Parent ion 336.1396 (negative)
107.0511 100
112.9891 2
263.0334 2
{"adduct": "[M-H]-", "formula": "C16H23N3O3S", "fragments": "107.0511 C7H7O-", "smiles": "Cc1ccc(OCC(C)NS(=O)(=O)c2c(C)nn(C)c2C)cc1", "name": "1,3,5-trimethyl-N-[1-(4-methylphenoxy)propan-2-yl]-1H-pyrazole-4-sulfonamide", "instrument": "Bruker timsTOF Pro 2", "collision_energy": "20 eV", "ccs": "182.6"}
